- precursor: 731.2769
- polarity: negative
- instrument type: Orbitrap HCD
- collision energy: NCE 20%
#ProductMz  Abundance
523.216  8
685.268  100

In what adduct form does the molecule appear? [M+HCOO]-. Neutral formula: C32H46O16. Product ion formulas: 685.268 C32H45O16-; 523.216 C26H35O11-. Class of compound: Lignans, neolignans and related compounds > Lignan glycosides. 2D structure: COc1cc(CC(COC2OC(CO)C(O)C(O)C2O)C(COC2OC(CO)C(O)C(O)C2O)Cc2ccc(O)c(OC)c2)ccc1O. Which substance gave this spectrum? Secoisolariciresinol diglucoside. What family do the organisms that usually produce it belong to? Linaceae.
